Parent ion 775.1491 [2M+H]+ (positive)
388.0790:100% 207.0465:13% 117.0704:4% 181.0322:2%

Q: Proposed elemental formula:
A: C18H17N3O3S2
Q: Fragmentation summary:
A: 117.0704 C9H9+
Q: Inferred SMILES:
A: O=S(=O)(Nc1nnc(-c2ccc(OC)cc2)s1)c1ccc2c(c1)CCC2
Q: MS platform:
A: Bruker timsTOF Pro 2
Q: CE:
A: 20/40/60 eV combined
Q: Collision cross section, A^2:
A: 287.6
